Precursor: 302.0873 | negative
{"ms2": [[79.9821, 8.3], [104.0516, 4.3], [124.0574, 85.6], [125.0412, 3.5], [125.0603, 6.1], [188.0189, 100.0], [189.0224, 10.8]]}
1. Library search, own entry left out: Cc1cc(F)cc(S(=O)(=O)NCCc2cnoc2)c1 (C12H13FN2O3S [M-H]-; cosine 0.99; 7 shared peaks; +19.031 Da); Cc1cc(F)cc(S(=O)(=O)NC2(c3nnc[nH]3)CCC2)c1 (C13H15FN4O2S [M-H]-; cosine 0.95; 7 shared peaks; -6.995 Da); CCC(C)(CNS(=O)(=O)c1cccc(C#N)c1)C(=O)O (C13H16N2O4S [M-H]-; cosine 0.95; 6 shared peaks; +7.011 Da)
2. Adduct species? [M-H]-
3. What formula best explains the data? C13H18FNO4S
4. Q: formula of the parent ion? C13H17FNO4S-
5. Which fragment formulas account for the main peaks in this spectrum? 188.0189 C7H7FNO2S-; 79.9821 H2NO2S-
6. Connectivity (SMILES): Cc1cc(F)cc(S(=O)(=O)NCC(C(=O)O)C(C)C)c1
7. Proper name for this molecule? 2-[(3-fluoro-5-methylbenzenesulfonamido)methyl]-3-methylbutanoic acid
8. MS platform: Bruker timsTOF Pro 2
9. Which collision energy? 40 eV
10. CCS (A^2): 165.4
